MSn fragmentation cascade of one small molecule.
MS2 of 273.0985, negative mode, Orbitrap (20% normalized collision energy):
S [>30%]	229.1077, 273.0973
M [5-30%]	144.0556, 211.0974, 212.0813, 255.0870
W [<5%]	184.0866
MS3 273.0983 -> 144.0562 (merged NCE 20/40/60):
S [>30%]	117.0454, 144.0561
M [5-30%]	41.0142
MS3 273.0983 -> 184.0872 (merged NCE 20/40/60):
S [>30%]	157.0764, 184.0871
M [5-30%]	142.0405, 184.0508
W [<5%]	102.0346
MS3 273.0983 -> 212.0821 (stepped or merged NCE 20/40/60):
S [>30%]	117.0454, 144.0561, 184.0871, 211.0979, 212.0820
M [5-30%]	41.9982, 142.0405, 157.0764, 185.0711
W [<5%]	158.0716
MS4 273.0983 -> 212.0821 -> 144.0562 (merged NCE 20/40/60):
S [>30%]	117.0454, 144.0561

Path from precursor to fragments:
C13H13N4O3- -(C5H7NO3)-> C8H6N3-
C13H13N4O3- -(C2H3NO3)-> C11H10N3-
C13H13N4O3- -(CH3NO2)-> C12H10N3O- -(C4H4O)-> C8H6N3-
Adduct: [M-H]-
Formula: C13H14N4O3
Smiles: NC(=O)CCC(Nc1ncnc2ccccc12)C(=O)O
